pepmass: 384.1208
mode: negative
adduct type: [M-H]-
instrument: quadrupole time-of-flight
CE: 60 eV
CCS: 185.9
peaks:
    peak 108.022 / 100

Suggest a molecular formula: C19H19N3O6
Degrees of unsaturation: 12
Which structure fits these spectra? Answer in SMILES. COc1ccc(OCC(=O)Nc2nonc2-c2ccc(OC)c(OC)c2)cc1
